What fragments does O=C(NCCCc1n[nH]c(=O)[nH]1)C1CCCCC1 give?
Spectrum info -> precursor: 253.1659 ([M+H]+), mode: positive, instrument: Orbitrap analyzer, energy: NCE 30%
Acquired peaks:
55.054[0.11] C4H7+;83.085[1.00] C6H11+;111.080[0.02] C7H11O+;126.066[0.41] C5H8N3O+;143.092[0.50] C5H11N4O+;253.166[0.02] C12H21N4O2+
